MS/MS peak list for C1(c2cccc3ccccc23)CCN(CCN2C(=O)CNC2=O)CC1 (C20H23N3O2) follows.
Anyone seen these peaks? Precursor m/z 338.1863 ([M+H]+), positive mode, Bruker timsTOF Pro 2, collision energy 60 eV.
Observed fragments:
| mz | norm. int. |
| :-: | :-: |
| 84.0812 | 4 |
| 99.0561 | 100 |
| 127.0510 | 54 |
| 141.0705 | 10 |
| 152.0628 | 8 |
| 153.0705 | 22 |
| 165.0705 | 21 |
| 166.0778 | 10 |
| 167.0851 | 3 |
CCS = 187.3
